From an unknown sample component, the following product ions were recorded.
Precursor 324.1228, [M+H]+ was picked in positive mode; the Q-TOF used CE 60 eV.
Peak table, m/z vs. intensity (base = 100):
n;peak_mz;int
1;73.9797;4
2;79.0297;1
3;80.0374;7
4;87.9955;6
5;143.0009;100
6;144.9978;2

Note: [M+H]+ assumed; M = 324.1228 - 1.0073 = 323.1155 Da.
Mass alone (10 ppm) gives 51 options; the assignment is C14H18ClN5O2, error +1.9 ppm, RDBE 8.
My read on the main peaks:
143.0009 C5H4ClN2O+, loss of C9H15N3O
80.0374 C4H4N2+, loss of C10H15ClN3O2
Substructures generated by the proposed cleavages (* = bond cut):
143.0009 *C(=O)c1nn(C)cc1Cl
80.0374 *c1cnn(C)c1
Our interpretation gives 4-chloro-1-methyl-N-[(1S,2R)-2-[(1-methyl-1H-pyrazol-4-yl)oxy]cyclopentyl]-1H-pyrazole-3-carboxamide (C14H18ClN5O2): c1(OC2CCCC2NC(=O)c2nn(C)cc2Cl)cnn(C)c1
